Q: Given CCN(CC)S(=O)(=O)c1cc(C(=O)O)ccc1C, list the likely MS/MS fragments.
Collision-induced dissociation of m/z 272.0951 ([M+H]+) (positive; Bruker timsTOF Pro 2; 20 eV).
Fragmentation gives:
**S (30-100%)** 72.081; 135.045; 272.096
**M (5-30%)** 73.089; 107.049; 199.006; 244.064
**W (0-5%)** 74.097
